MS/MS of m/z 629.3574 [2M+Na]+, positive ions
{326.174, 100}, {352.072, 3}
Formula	C18H25NO3
Instrument	Bruker timsTOF Pro 2
Collision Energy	stepped 20/40/60 eV
Ccs	254.7
